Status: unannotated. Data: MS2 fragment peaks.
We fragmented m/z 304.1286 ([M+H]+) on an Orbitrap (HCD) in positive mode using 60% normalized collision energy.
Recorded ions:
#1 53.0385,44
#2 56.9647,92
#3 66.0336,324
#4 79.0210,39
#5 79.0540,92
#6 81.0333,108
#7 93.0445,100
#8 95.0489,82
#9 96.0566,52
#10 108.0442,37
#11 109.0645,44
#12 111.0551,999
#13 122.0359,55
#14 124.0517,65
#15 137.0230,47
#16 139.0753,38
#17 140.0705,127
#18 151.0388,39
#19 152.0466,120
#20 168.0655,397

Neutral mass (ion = [M+H]+): 304.1286 - 1.0073 = 303.1213 Da.
5 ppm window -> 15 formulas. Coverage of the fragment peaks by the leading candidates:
C10H18ClN7O2 +0.9 ppm, 94%
C13H19F2N3OS -1.2 ppm, 87%
C9H18N7O3P +1.5 ppm, 95%
C15H17N3O4 -1.9 ppm, 95%
Parsimony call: C15H17N3O4 (-1.9 ppm, RDBE 9) beats C9H18N7O3P, which covers the fragments equally but needs more heteroatom kinds.
Major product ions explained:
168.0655 C8H10NO3+, loss of C7H8N2O
152.0466 C8H8O3+, loss of C7H10N3O
151.0388 C8H7O3+, loss of C7H11N3O
140.0705 C7H10NO2+, loss of C8H8N2O2
124.0517 C7H8O2+, loss of C8H10N3O2
109.0645 C7H9O+, loss of C8H9N3O3
93.0445 C5H5N2+, loss of C10H13NO4
Each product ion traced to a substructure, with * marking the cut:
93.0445 *c1cncc(C)n1
Here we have 6-Methyl-N-(3,4,5-trimethoxyphenyl)pyrazine-2-carboxamide, C15H17N3O4, whose SMILES is COc1cc(NC(=O)c2cncc(C)n2)cc(OC)c1OC.
Isomeric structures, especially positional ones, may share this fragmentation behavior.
